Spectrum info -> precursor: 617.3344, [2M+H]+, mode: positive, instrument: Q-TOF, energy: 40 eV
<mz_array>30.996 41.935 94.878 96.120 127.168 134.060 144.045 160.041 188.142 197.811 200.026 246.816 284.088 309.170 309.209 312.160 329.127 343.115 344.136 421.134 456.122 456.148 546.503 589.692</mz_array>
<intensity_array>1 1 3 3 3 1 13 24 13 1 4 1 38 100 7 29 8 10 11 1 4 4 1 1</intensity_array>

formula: C18H20N4O
fragments: 309.170 C18H21N4O+, 144.045 C9H6NO+
smiles: Cn1cc(CC2CCN(C(=O)c3ccc4cc[nH]c4c3)C2)cn1
